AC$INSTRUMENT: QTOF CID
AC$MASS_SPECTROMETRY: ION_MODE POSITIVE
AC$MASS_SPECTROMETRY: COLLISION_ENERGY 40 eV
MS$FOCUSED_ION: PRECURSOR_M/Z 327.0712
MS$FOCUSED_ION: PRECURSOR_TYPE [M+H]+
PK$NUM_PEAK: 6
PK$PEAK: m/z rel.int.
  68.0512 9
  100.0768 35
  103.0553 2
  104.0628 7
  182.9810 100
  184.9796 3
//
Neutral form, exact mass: 326.0630. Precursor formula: C14H20BrN2O2+. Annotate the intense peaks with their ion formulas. 182.9810 C8H8Br+, 100.0768 C5H10NO+, 68.0512 C4H6N+. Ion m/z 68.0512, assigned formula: C4H6N+. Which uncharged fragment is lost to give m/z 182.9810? C6H12N2O2. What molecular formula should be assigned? C14H19BrN2O2. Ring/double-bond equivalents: 6. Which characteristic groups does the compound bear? amide; methoxy; secondary amine; benzene ring; pyrrolidine; aryl bromide. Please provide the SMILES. C1(OC)CNC(C(=O)NCc2ccc(Br)cc2C)C1.
